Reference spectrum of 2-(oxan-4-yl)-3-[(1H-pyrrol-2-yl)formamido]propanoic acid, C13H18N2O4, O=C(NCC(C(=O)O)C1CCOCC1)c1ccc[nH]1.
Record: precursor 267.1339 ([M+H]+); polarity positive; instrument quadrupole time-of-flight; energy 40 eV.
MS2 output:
97.064[3] = C6H9O+
95.050[15] = C6H7O+
95.046[3]
94.029[100] = C5H4NO+
83.049[9] = C5H7O+
Ion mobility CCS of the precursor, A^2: 228.0
